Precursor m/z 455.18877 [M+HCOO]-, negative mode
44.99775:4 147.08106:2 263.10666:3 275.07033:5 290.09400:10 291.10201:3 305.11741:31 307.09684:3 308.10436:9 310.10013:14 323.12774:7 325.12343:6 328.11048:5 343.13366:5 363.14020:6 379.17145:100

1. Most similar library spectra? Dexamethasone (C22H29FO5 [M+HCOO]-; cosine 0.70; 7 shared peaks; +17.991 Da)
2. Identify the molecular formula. C22H28F2O5
3. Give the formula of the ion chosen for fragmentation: C23H29F2O7-
4. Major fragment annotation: 379.17145 C21H25F2O4-
5. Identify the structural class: Steroids and steroid derivatives / Hydroxysteroids
6. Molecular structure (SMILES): C1=CC2(C)C(=CC1=O)C(F)CC1C3CC(C)C(O)(C(=O)CO)C3(C)CC(O)C12F
7. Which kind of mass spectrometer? Orbitrap ID-X
8. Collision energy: merged NCE 20/30/60
